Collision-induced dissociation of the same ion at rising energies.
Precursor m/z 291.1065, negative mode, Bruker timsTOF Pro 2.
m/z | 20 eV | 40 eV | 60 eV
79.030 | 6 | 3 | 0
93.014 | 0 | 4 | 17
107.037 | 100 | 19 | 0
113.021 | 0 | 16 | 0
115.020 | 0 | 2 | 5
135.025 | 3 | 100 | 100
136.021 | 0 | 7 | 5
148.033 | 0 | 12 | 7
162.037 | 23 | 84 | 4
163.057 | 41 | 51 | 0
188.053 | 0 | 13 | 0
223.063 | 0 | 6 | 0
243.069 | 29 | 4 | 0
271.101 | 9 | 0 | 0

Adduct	[M-H]-
Fragments	243.069 C12H8FN4O-, 188.053 C11H7FNO-, 162.037 C9H5FNO-, 113.021 C6H3F2-, 107.037 C4H3N4-, 93.014 C6H2F-
Formula	C14H14F2N4O
Smiles	O=C(Cn1ccnn1)NC1(c2ccc(F)cc2F)CCC1
